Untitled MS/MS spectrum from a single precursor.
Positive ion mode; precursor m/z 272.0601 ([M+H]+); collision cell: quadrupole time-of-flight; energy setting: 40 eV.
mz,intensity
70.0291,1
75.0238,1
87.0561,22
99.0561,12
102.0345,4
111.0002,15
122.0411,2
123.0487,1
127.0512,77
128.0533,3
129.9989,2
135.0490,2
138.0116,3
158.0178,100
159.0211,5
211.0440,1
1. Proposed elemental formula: C11H11ClFN3O2
2. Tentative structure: O=C1NCCN1C(=O)CNc1ccc(Cl)cc1F
